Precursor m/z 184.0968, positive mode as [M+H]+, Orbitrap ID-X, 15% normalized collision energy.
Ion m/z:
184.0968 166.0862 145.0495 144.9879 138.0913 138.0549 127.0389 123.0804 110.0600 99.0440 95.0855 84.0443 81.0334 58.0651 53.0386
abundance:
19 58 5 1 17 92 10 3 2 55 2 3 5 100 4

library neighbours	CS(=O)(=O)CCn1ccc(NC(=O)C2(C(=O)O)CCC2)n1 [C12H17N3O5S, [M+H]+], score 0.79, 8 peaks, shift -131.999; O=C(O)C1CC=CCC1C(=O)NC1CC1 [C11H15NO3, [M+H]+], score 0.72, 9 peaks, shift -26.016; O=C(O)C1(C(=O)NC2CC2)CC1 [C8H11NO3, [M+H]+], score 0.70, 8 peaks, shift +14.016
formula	C9H13NO3
fragments	166.0862 C9H12NO2+; 138.0549 C7H8NO2+; 58.0651 C3H8N+
smiles	O=C(O)C1(C(=O)NC2CC2)CCC1
